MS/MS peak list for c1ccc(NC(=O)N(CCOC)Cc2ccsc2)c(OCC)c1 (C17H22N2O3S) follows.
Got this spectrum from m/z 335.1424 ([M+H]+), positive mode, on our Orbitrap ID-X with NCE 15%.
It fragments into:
data = [(44.0494, 23, "C2H6N+"), (76.0755, 206, "C3H10NO+"), (97.0104, 999, "C5H5S+"), (150.0912, 120), (172.0790, 439, "C8H14NOS+"), (198.0583, 95, "C9H12NO2S+"), (234.0948, 550), (335.1421, 116, "C17H23N2O3S+")]
